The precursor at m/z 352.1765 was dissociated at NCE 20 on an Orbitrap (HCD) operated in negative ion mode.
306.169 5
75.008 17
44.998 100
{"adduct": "[M+HCOO]-", "formula": "C17H25NO4", "smiles": "C1CCCC(C(O)CNC(=O)COc2cccc(OC)c2)C1"}
